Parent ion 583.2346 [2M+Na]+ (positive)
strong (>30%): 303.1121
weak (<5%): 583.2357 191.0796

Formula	C14H17FN2O3
Precursor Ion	C28H34F2N4NaO6+
Rdbe	7
Smiles	CCN1CCN(CCOc2ccc(F)cc2)C(=O)C1=O
Instrument	Bruker timsTOF Pro 2
Collision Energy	20/40/60 eV combined
Ccs	239.2
